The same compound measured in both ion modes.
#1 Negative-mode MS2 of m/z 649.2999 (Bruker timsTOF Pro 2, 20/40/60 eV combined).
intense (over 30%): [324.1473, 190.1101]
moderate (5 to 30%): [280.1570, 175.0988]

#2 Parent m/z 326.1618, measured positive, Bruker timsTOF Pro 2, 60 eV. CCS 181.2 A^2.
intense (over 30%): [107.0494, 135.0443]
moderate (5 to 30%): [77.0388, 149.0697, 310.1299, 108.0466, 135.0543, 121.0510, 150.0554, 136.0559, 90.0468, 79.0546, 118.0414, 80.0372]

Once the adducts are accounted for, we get 325.1536 from 649.2999 as [2M-H]-, 325.1545 from 326.1618 as [M+H]+.
Q: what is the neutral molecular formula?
C17H19N5O2
Exercise: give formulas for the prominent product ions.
from the [M+H]+ precursor, 310.1299 C16H16N5O2+, 135.0443 C8H7O2+, 121.0510 C5H5N4+, 107.0494 C7H7O+, 77.0388 C6H5+
What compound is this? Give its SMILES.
CC(C)(C)c1nnc2ccc(NCc3ccc(C(=O)O)cc3)nn12
